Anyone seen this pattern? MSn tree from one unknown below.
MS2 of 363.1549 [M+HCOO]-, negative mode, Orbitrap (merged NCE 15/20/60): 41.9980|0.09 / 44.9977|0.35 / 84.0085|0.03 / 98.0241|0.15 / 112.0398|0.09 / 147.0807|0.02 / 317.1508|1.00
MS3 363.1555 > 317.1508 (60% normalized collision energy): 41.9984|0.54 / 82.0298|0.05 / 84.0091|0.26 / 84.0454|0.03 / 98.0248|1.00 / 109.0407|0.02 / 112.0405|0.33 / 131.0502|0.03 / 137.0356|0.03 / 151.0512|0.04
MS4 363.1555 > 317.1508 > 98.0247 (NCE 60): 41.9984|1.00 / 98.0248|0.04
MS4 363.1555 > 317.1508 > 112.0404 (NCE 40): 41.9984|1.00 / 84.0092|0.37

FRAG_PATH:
C18H23N2O6- -(CH2O2)-> C17H21N2O4- -(C13H17NO2)-> C4H4NO2-
C18H23N2O6- -(CH2O2)-> C17H21N2O4- -(C12H15NO2)-> C5H6NO2-
formula	C17H22N2O4
smiles	CC(O)(CCc1ccccc1)CNC(=O)CN1C(=O)CCC1=O
